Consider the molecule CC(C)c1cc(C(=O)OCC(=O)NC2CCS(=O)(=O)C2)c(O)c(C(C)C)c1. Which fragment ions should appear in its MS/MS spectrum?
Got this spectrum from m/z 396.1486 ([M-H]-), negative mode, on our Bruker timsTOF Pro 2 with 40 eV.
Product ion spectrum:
• 74.0241=0.037
• 177.1283=0.417
• 192.0329=0.115
• 220.1337=0.101
• 221.1181=1.000
• 235.1338=0.042
• 338.1434=0.073
CCS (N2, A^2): 197.4
